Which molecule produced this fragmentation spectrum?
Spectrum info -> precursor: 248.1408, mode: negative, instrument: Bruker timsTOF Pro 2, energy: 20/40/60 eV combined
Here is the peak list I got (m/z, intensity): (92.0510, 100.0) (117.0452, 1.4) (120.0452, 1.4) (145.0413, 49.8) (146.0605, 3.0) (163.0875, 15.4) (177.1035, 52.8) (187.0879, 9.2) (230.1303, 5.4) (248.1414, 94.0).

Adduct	[M-H]-
Neutral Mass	249.1477
Precursor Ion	C13H18N3O2-
Fragments	177.1035 C10H13N2O-, 145.0413 C8H5N2O-, 92.0510 C6H6N-
Formula	C13H19N3O2
Rdbe	6
Groups	amide, primary amine, benzene ring
Name	2-(2-aminopropanamido)-N-propylbenzamide
Smiles	c1cccc(NC(=O)C(C)N)c1C(=O)NCCC
